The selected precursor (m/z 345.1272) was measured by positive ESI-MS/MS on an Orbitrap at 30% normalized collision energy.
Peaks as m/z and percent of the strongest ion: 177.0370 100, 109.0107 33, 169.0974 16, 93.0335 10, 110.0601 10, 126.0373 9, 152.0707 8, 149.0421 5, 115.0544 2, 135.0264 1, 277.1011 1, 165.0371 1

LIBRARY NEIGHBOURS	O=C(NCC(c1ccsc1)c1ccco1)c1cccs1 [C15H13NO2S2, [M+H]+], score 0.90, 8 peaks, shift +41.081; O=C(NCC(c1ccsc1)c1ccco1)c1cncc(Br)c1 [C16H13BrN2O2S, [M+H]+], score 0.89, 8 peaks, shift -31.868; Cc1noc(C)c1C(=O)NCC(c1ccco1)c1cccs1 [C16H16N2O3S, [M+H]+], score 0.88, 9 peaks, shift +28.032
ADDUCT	[M+H]+
FORMULA	C18H20N2O3S
FRAGMENTS	177.0370 C10H9OS+, 169.0974 C8H13N2O2+, 109.0107 C6H5S+
SMILES	Cc1noc(C)c1CCC(=O)NCC(c1ccsc1)c1ccco1
